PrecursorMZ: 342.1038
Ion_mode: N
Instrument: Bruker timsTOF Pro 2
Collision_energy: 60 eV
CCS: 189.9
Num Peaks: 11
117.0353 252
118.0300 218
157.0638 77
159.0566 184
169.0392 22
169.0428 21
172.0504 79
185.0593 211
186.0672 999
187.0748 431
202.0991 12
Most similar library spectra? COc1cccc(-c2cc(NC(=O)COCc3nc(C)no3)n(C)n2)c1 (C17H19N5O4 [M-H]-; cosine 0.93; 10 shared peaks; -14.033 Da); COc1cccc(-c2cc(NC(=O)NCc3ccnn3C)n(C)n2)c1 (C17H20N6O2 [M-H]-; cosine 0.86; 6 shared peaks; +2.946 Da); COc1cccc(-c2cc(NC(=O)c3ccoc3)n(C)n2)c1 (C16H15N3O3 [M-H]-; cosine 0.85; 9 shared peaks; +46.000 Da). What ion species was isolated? [M-H]-. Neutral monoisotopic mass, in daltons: 343.1103. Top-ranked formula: C16H17N5O2S. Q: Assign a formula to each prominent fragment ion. 186.0672 C10H8N3O-. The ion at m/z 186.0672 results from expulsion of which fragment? C6H8N2OS. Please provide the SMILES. COc1cccc(-c2cc(NC(=O)NCc3nccs3)n(C)n2)c1.
